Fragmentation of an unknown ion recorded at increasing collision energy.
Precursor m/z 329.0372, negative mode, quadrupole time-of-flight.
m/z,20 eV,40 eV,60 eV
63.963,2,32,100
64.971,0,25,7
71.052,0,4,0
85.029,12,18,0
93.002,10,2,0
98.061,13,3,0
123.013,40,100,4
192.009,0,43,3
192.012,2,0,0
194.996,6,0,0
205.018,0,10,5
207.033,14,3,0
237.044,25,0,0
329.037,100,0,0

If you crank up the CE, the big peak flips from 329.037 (C13H14ClN2O4S-) to 63.963 (O2S-).
{"adduct": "[M-H]-", "formula": "C13H15ClN2O4S", "smiles": "CC(c1nc(-c2ccc(Cl)cc2)no1)S(=O)(=O)CCCO"}
